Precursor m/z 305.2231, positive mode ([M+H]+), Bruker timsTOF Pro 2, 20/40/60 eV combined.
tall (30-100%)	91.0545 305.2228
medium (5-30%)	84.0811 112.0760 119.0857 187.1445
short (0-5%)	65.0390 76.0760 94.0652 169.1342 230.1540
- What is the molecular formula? C18H28N2O2
- Inferred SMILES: c1(C(CC)N2CCC(C(=O)NCCCO)CC2)ccccc1
